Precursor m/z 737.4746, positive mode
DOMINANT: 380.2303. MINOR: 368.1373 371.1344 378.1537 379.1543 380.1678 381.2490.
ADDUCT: [2M+Na]+
FORMULA: C21H31N3O2
FRAGMENTS: 380.2303 C21H31N3NaO2+
INSTRUMENT: Bruker timsTOF Pro 2
COLLISION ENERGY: 20 eV
CCS: 268.6
